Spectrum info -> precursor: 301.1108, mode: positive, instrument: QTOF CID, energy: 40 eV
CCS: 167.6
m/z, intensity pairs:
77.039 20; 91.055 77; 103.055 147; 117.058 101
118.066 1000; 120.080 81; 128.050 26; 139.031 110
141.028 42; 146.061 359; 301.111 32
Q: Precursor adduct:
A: [M+H]+
Q: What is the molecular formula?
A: C17H17ClN2O
Q: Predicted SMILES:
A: c1ccc(Cl)cc1CCNC(=O)C1CC1c1cccnc1
